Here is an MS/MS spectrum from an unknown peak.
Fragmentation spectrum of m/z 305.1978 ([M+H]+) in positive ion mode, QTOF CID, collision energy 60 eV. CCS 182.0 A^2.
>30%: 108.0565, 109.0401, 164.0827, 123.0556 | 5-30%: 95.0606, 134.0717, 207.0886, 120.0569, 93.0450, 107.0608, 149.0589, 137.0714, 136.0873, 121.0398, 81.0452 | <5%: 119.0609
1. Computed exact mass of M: 304.1899
2. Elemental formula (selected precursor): C16H25N4O2+
3. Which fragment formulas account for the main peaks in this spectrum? 207.0886 C9H11N4O2+; 164.0827 C8H10N3O+; 137.0714 C7H9N2O+; 136.0873 C7H10N3+; 134.0717 C7H8N3+; 120.0569 C6H6N3+; 109.0401 C5H5N2O+; 81.0452 C4H5N2+
4. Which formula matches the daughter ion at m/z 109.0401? C5H5N2O+
5. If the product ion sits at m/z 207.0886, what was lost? C7H14
6. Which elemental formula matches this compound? C16H24N4O2
7. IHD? 7
8. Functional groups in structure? amide, pyrazole
9. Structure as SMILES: Cc1nc(-c2cnn(C)c2)oc1C(=O)NC(C)(C)C(C)(C)C
